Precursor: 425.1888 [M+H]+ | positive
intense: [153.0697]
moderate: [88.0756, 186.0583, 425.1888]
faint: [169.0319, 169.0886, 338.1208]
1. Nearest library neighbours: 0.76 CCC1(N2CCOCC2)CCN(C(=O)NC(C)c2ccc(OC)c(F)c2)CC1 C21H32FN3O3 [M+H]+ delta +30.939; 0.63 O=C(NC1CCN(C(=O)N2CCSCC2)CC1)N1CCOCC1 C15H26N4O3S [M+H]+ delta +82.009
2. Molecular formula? C24H28N2O3S
3. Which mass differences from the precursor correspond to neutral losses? C4H9NO (morpholine) to 338.1208
4. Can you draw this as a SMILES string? Cc1ccc(S(=O)(=O)NCC(c2cccc3ccccc23)N2CCOCC2)cc1C
5. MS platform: Orbitrap ID-X
6. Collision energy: NCE 20%
